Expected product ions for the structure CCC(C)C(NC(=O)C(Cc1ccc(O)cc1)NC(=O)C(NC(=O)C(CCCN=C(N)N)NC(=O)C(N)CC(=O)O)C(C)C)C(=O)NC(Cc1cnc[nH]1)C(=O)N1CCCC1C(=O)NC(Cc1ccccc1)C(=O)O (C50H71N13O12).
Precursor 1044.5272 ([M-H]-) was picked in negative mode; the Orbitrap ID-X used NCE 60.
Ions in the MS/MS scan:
113.0716 (999), 119.0498 (504, C8H7O-), 155.0820 (446), 217.1336 (385, C13H17N2O-), 147.0447 (352, C9H7O2-), 93.0453 (341), 169.0979 (338), 96.0086 (335, C4H2NO2-), 188.1187 (332), 167.0821 (327), 153.0663 (326), 91.0548 (297, C7H7-), 141.0665 (284), 98.0243 (276, C4H4NO2-), 172.1087 (227), 137.0714 (209), 113.0353 (209, C4H5N2O2-), 261.1230 (199), 67.0297 (195, C3H3N2-), 136.0511 (168)
